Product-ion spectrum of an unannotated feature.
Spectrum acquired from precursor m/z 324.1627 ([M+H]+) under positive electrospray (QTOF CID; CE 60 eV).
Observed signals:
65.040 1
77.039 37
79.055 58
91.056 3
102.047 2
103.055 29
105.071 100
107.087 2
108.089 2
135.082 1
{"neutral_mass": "323.1555", "precursor_ion": "C17H26NO3S+", "fragments": "105.071 C8H9+; 79.055 C6H7+; 77.039 C6H5+", "diagnostic_ions": "77.039 = phenyl", "formula": "C17H25NO3S", "rdbe": "6", "groups": "amide; methoxy; benzene ring", "smiles": "COc1ccc(C)cc1CS(=O)C(C)C(=O)NC1CCCC1"}
